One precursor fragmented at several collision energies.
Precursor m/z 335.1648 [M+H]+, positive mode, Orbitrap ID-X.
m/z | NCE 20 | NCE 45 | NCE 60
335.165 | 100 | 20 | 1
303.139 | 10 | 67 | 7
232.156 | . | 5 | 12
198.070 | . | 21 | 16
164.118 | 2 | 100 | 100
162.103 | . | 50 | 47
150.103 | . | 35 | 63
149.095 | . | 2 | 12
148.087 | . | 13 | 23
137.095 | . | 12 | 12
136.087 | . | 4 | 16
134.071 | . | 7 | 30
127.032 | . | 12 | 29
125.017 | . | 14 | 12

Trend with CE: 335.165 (C15H23N6OS+) dominant early, 164.118 (C9H14N3+) dominant late.
formula	C15H22N6OS
smiles	CCc1c(C)ncnc1N1CCN(c2nc(COC)ns2)CC1
